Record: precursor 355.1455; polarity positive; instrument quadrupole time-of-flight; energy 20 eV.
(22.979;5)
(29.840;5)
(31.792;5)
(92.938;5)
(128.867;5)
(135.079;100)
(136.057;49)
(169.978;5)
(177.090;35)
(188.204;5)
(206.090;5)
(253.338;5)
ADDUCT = [M+H]+
NEUTRAL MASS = 354.1380
FORMULA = C20H19FN2O3
SMILES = COC(=O)CC(NC(=O)c1cc2cc(F)ccc2[nH]1)c1ccc(C)cc1
